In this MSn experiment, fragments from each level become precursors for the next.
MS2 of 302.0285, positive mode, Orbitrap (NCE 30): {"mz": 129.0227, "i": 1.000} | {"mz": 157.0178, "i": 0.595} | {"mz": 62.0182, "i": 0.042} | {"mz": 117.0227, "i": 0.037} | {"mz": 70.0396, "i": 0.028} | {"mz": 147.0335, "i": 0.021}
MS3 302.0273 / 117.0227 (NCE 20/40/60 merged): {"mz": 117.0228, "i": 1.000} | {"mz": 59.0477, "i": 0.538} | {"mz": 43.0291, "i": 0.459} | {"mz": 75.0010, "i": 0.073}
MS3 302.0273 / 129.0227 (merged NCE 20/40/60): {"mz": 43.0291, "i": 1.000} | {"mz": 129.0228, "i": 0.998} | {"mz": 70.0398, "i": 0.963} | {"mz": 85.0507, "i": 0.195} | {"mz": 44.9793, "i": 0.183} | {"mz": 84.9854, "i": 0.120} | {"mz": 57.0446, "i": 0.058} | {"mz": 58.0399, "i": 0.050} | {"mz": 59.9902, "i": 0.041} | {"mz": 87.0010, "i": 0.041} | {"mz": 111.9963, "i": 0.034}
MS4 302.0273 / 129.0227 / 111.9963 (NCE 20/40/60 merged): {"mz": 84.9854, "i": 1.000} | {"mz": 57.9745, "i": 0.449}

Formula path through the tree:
C10H10ClFN5OS+, minus C8H5ClFNO gives C2H5N4S+
1. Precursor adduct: [M+H]+
2. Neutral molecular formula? C10H9ClFN5OS
3. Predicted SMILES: Nc1nc(SCC(=O)Nc2ccc(F)c(Cl)c2)n[nH]1
